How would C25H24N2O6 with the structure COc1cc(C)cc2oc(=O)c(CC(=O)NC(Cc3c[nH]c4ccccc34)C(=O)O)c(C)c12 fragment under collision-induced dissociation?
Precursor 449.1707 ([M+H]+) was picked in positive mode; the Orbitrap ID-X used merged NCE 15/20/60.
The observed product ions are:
{158.0726 (2.7)(C11H10O+) 159.0804 (7.3)(C11H11O+) 161.0961 (2.2)(C11H13O+) 189.0910 (4.8)(C12H13O2+) 217.0859 (96.8)(C13H13O3+) 245.0807 (100.0)(C14H13O4+)}
